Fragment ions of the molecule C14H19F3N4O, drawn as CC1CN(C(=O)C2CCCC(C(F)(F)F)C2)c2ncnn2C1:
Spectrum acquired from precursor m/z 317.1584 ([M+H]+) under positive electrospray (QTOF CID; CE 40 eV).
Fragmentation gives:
strong (>30%): 139.0983
medium (5-30%): 97.0508 111.0608 131.0670 151.0731
weak (<5%): 109.0450 317.1587
Ion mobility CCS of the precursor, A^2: 170.3
